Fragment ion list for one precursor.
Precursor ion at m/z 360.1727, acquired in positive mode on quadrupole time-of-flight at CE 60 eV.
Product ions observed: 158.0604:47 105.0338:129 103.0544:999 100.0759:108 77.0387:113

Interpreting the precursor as [M+H]+ gives M = 360.1727 - 1.0073, i.e. 359.1654 Da.
Accurate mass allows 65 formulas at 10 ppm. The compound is C19H22FN3O3 (+2.5 ppm, 10 rings plus double bonds).
Given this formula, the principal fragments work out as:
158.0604 C10H8NO+, loss of C9H15FN2O2
105.0338 C7H5O+, loss of C12H18FN3O2
100.0759 C5H10NO+, loss of C14H13FN2O2; methylene-morpholinium
77.0387 C6H5+, loss of C13H18FN3O3; phenyl
Record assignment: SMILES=O=C(C1CC(F)CN1Cc1ncc(-c2ccccc2)o1)N1CCOCC1; formula=C19H22FN3O3
